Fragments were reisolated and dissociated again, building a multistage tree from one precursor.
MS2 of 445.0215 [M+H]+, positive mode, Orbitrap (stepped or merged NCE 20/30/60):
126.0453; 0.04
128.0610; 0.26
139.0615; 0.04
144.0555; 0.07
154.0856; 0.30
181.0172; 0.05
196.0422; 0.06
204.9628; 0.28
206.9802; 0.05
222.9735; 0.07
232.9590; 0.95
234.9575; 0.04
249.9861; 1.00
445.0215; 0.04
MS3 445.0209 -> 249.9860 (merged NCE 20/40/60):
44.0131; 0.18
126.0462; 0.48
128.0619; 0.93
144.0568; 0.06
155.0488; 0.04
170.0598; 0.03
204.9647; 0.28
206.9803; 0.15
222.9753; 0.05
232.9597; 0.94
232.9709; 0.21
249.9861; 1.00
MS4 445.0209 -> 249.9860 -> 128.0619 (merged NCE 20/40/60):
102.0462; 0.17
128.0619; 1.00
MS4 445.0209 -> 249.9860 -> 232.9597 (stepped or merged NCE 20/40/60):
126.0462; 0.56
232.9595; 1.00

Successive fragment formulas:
C20H18BrN2O3S+ -(C9H9NO2S)-> C11H9BrNO+ -(CHBrNO)-> C10H8+
C20H18BrN2O3S+ -(C9H9NO2S)-> C11H9BrNO+ -(H3N)-> C11H6BrO+
Formula	C20H17BrN2O3S
Smiles	COc1ccc(NC(=S)NC(=O)c2cccc3c(Br)cccc23)c(OC)c1
